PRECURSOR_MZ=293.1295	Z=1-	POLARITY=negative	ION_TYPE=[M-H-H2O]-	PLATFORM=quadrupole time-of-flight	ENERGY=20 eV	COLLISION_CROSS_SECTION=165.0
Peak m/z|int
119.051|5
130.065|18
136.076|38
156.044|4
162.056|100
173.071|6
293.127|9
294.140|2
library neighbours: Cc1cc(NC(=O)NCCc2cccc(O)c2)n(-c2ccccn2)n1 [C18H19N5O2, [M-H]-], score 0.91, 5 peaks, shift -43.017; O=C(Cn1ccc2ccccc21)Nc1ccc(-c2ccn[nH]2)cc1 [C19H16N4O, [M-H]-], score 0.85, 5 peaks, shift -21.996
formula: C18H20N2O3
precursor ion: C18H17N2O2-
groups: phenol; alcohol; urea; benzene ring
smiles: c1cc(O)cc(CCNC(=O)NC2c3ccccc3CC2O)c1
